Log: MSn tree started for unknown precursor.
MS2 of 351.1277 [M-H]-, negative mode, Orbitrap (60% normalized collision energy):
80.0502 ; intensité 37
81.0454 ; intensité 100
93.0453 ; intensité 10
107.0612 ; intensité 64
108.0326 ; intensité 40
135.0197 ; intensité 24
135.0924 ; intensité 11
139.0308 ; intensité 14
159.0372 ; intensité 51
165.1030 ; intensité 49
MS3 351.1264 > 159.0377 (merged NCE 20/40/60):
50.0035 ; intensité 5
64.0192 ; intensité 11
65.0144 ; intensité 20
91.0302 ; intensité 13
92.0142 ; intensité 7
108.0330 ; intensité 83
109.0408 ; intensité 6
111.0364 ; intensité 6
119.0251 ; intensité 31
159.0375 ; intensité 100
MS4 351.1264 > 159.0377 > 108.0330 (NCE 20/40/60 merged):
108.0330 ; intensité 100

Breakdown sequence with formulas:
C16H17F2N4O3- -(C10H12N2O2)-> C6H5F2N2O- -(CHF2)-> C5H4N2O-
formula	C16H18F2N4O3
smiles	Cc1c(C(=O)Nc2ccc(OC(F)F)nc2)cnn1C1CCOCC1
